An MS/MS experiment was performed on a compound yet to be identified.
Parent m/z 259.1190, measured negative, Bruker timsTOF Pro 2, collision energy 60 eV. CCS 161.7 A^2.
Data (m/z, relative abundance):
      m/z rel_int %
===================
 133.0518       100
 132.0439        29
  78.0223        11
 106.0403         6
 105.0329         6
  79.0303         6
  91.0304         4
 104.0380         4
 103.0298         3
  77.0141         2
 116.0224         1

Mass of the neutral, [M-H]- basis: 259.1190 + 1.0073 = 260.1263 Da
Taking C13H16N4O2 from the 11 candidates at 10 ppm (-4.0 ppm error, RDBE 8).
Reading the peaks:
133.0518 C6H5N4-, loss of C7H10O2
105.0329 C7H5O-, loss of C6H10N4O
103.0298 C6H3N2-, loss of C7H12N2O2
Give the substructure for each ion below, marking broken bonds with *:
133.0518 *Nc1ccc2nncn2c1
Annotation: C1CC(C(C)(O)C(=O)Nc2ccc3nncn3c2)C1, C13H16N4O2
Heads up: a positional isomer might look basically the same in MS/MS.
